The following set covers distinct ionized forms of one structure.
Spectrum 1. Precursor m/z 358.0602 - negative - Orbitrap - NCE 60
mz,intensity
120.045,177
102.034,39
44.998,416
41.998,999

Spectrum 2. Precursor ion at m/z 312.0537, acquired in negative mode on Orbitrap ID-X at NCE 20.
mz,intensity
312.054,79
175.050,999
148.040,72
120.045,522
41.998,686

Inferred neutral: 313.0620 from 358.0602 as [M+HCOO]-, 313.0610 from 312.0537 as [M-H]-
- Write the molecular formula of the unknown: C16H12ClN3O2
- Determine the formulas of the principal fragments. from the [M-H]- precursor, 120.045 C7H6NO-, 41.998 CNO-
- Inferred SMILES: O=C(NCc1nc(-c2ccc(Cl)cc2)no1)c1ccccc1
- Name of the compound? N-{[3-(4-chlorophenyl)-1,2,4-oxadiazol-5-yl]methyl}benzamide
